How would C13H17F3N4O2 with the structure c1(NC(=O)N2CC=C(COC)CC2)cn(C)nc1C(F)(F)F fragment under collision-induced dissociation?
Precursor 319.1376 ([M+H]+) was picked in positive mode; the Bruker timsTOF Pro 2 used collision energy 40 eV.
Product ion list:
(172.032, 999) = C6H4F2N3O+;(96.081, 239) = C6H10N+;(247.100, 138);(79.055, 110) = C6H7+;(94.065, 98) = C6H8N+;(81.059, 59);(77.039, 41);(227.091, 37);(112.076, 27) = C6H10NO+;(149.050, 25);(81.071, 23) = C6H9+.
